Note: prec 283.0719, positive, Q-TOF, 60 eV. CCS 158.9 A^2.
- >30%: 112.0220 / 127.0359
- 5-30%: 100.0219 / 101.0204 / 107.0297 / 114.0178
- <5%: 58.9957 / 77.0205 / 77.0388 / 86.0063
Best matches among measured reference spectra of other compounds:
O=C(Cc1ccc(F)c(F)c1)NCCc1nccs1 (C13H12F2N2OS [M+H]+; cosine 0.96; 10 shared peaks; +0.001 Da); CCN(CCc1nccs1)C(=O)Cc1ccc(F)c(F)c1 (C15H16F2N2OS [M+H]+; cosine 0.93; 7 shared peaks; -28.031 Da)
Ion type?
[M+H]+
Candidate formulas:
C12H11FN2O5 (-2.0 ppm), C13H12F2N2OS (+2.8 ppm), C10H10F4N2O3 (+6.6 ppm), C8H7FN8O3 (+7.5 ppm), C6H9F3N8S (+8.2 ppm); 46 CHNOPSFCl formulas within 10 ppm
Which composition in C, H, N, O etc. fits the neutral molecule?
C13H12F2N2OS
What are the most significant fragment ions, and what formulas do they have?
127.0359 C7H5F2+, 112.0220 C5H6NS+, 107.0297 C7H4F+, 100.0219 C4H6NS+, 77.0388 C6H5+
SMILES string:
O=C(Cc1c(F)cccc1F)NCCc1nccs1
